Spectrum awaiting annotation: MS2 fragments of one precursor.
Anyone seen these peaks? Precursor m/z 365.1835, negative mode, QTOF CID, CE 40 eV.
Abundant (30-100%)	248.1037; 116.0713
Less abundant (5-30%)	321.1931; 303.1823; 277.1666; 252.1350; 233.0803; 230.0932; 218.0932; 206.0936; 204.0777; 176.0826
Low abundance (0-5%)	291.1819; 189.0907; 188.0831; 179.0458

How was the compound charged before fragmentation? [M-H]-. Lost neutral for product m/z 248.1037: C5H11NO2. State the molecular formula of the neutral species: C17H26N4O5. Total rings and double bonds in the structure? 7. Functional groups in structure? carboxylic acid, amide, aniline nitrogen, morpholine, pyrimidine. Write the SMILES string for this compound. O=c1[nH]c(N2CCOCC2)nc(C)c1CCC(=O)N(CCC)CC(=O)O. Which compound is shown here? 2-{3-[4-methyl-2-(morpholin-4-yl)-6-oxo-1,6-dihydropyrimidin-5-yl]-N-propylpropanamido}acetic acid.
